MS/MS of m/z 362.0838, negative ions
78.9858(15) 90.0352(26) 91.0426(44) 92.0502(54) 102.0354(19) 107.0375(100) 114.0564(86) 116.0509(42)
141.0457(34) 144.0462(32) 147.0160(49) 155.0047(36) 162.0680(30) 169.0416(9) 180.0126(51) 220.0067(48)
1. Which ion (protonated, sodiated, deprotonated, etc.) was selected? [M-H]-
2. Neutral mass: 363.0889
3. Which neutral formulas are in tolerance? C14H11F2N7O3 (+5.3 ppm), C10H22NO11P (-5.4 ppm), C16H17N3O5S (+6.0 ppm); 109 CHNOPSFCl formulas within 10 ppm
4. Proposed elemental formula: C16H17N3O5S
5. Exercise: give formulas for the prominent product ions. 220.0067 C10H6NO3S-; 162.0680 C8H8N3O-; 141.0457 C9H5N2-; 114.0564 C5H8NO2-; 107.0375 C6H5NO-
6. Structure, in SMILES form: c1cccc(-n2cc(C(=O)N3CCCC3C(=O)O)cn2)c1S(C)(=O)=O
7. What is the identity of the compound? (2R)-1-[1-(2-methanesulfonylphenyl)-1H-pyrazole-4-carbonyl]pyrrolidine-2-carboxylic acid
8. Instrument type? Bruker timsTOF Pro 2
9. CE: 60 eV
10. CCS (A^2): 187.8
